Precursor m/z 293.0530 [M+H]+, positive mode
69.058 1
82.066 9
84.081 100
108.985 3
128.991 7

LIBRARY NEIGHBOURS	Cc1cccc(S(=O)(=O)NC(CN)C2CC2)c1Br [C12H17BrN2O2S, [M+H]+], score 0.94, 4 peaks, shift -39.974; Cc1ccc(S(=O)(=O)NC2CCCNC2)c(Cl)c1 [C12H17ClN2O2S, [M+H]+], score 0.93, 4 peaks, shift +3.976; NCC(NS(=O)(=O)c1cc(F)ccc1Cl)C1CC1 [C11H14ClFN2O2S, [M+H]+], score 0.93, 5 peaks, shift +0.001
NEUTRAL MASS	292.0449
FORMULA	C11H14ClFN2O2S
FRAGMENTS	84.081 C5H10N+, 82.066 C5H8N+
GROUPS	secondary amine, sulfonamide, benzene ring, piperidine, aryl fluoride, aryl chloride
SMILES	O=S(=O)(NC1CCCNC1)c1cc(F)ccc1Cl
INSTRUMENT	Bruker timsTOF Pro 2
COLLISION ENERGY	60 eV
CCS	161.8
